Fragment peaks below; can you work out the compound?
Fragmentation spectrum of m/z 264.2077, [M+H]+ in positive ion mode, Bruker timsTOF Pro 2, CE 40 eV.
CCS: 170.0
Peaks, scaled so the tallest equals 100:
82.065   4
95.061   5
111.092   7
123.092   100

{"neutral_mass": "263.1998", "precursor_ion": "C15H26N3O+", "fragments": "123.092 C7H11N2+; 111.092 C6H11N2+; 95.061 C5H7N2+", "formula": "C15H25N3O", "rdbe": "5", "groups": "amide; pyrazole", "smiles": "CCc1nn(C)cc1CNC(=O)C(C)(C)C1CCC1"}
